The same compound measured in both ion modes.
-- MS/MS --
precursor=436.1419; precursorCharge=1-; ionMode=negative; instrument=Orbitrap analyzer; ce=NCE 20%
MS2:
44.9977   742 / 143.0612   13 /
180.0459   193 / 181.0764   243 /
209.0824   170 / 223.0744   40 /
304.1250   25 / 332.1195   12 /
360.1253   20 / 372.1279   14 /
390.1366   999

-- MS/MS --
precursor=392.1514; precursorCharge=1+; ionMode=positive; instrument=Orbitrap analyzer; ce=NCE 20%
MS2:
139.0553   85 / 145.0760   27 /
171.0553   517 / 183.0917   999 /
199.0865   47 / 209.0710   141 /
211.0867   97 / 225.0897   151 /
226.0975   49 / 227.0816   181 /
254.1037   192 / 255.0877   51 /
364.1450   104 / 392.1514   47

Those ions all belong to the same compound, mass 391.1437 from 436.1419 as [M+HCOO]-, 391.1441 from 392.1514 as [M+H]+.
FORMULA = C21H18FN5O2
FRAGMENTS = from the [M+H]+ precursor, 254.1037 C13H12N5O+; 139.0553 C8H8FO+
SMILES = c1(F)ccc(C(CO)NC(=O)c2nnn(-c3cccc4cnccc34)c2C)cc1
